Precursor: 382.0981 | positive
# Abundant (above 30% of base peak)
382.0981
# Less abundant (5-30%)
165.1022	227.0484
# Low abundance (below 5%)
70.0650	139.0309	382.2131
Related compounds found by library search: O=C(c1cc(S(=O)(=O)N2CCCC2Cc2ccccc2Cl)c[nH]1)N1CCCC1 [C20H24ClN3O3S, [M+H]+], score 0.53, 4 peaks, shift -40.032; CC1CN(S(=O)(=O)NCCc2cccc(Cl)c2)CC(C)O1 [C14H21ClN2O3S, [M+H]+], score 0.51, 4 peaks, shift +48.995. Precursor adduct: [M+H]+. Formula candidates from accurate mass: C15H22ClFNO5P (0.0 ppm), C16H22Cl2FNO4 (-0.4 ppm), C17H20ClN3O3S (-1.5 ppm), C9H19Cl2F2N7O3 (+3.6 ppm), C10H16F5N5O3S (+3.7 ppm); 73 CHNOPSFCl formulas within 5 ppm. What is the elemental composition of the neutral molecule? C17H20ClN3O3S. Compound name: N-[2-(4-CHLOROPHENYL)ETHYL]-2-METHYL-1-OXO-1H,2H,3H,4H,5H-PYRROLO[1,2-A][1,4]DIAZEPINE-8-SULFONAMIDE. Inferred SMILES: CN1CCCn2cc(S(=O)(=O)NCCc3ccc(Cl)cc3)cc2C1=O. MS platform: Orbitrap ID-X. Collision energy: NCE 20.
